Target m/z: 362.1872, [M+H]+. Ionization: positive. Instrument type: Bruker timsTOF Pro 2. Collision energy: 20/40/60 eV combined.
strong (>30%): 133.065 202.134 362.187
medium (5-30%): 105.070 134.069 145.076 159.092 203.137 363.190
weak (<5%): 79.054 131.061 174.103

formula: C22H23N3O2
smiles: c1ccc(C#N)c(N2CCCN(C(=O)Cc3ccc4c(c3)CCO4)CC2)c1
